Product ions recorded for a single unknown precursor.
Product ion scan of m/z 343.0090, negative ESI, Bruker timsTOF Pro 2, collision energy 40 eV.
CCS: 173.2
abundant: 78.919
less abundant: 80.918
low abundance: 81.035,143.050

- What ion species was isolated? [M-H]-
- Composition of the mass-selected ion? C16H12BrN2O2-
- Can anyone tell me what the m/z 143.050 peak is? C10H7O-
- From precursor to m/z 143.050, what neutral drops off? C6H5BrN2O
- Which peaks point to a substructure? 78.919 = bromide
- Identify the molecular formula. C16H13BrN2O2
- Structure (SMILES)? CC(NC(=O)c1ccncc1Br)c1cc2ccccc2o1
- Known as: N-[(1R)-1-(1-benzofuran-2-yl)ethyl]-3-bromopyridine-4-carboxamide
